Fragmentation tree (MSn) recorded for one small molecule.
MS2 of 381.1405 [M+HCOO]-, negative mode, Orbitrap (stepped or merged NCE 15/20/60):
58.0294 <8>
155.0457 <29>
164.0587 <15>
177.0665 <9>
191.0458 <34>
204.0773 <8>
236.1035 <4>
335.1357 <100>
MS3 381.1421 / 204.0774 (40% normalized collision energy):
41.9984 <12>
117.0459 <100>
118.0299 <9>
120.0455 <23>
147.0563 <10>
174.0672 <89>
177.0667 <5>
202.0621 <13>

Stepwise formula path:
C16H21N4O7-, minus C6H11NO5 gives C10H10N3O2-
Anyone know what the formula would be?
C15H20N4O5
Give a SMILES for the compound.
CNC(=O)c1ccc(OC)c(NC(=O)CNC(=O)CNC(C)=O)c1
